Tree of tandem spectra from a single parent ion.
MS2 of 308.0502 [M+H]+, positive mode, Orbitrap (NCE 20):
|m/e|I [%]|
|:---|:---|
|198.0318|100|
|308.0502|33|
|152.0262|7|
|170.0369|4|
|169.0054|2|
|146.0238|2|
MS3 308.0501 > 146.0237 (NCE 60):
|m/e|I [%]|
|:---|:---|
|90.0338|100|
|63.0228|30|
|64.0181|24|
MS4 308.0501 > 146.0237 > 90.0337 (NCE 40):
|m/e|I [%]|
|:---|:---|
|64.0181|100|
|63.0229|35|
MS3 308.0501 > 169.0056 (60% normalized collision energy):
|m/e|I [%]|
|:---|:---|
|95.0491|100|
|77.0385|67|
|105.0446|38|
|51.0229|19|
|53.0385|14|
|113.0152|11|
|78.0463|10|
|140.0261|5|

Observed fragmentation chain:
C15H15ClNO2S+ -(C7H11ClS)-> C8H4NO2+ -(C2O2)-> C6H4N+
C15H15ClNO2S+ -(C7H9NS)-> C8H6ClO2+
{"formula": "C15H14ClNO2S", "smiles": "O=C(O)C(c1ccccc1Cl)N1CCc2sccc2C1", "name": "clopidogrel carboxylic acid"}
